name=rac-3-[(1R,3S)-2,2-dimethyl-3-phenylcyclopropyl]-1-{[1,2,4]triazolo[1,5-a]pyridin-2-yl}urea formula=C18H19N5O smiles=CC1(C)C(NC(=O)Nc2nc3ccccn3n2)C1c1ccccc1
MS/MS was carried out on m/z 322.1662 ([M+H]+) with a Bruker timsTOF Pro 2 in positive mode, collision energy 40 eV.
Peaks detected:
91.0548 277
103.0549 23
105.0707 60
115.0550 26
117.0706 150
120.0819 36
130.0786 60
135.0674 153
143.0867 34
145.1021 154
161.0467 999
162.1284 31
